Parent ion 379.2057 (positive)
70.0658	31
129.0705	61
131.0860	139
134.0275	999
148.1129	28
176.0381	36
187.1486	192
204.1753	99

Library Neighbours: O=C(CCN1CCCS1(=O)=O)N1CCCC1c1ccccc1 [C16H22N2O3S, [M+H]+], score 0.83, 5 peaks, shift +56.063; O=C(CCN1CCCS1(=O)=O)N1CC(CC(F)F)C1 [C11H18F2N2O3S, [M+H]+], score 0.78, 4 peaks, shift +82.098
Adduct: [M+H]+
Neutral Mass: 378.1977
Formula: C20H30N2O3S
Precursor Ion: C20H31N2O3S+
Fragments: 204.1753 C14H22N+; 187.1486 C14H19+; 176.0381 C6H10NO3S+; 134.0275 C4H8NO2S+; 131.0860 C10H11+; 129.0705 C10H9+; 70.0658 C4H8N+
Diagnostic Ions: 70.0658 = pyrrolinium (proline/pyrrolidine immonium)
Smiles: C1(c2ccc(C(C)(C)C)cc2)CCCN1C(=O)CCN1CCCS1(=O)=O
Instrument: Bruker timsTOF Pro 2
Collision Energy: 40 eV
Ccs: 192.2
